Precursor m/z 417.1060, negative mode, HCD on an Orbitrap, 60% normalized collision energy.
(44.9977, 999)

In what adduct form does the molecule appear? [M+Cl]-. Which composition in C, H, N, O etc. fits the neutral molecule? C18H23FN2O4S. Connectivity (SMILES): c1ccc(N2CC(C(=O)N3CCCC(CS(C)(=O)=O)C3)CC2=O)cc1F.
